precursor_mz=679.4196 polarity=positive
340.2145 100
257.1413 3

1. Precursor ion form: [2M+H]+
2. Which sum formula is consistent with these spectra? C19H25N5O
3. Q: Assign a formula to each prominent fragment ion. 340.2145 C19H26N5O+, 257.1413 C14H17N4O+
4. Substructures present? amide, secondary amine, benzene ring, piperidine
5. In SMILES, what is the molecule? Cc1c(C(=O)N(Cc2ccccc2)C2CC2)nnn1C1CCNCC1
6. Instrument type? Bruker timsTOF Pro 2
7. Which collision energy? 20 eV
8. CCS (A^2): 266.0
